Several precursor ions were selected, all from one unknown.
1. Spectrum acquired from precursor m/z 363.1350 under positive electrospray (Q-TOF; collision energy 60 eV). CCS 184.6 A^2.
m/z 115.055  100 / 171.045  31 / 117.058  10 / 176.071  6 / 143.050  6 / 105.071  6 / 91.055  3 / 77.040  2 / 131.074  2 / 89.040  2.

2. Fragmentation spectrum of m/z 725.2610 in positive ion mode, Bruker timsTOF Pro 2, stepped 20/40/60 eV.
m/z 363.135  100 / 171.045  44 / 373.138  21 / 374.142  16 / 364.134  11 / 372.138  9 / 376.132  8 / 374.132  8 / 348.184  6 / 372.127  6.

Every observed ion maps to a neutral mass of 362.1277 from 363.1350 as [M+H]+; 362.1269 from 725.2610 as [2M+H]+.
1. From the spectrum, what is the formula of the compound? C21H18N2O4
2. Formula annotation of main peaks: from the [M+H]+ precursor, 176.071 C10H10NO2+; 171.045 C11H7O2+; 143.050 C10H7O+; 117.058 C8H7N+; 115.055 C9H7+
3. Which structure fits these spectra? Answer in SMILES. O=C(NCc1cccc(N2CCOC2=O)c1)c1cc2ccccc2cc1O
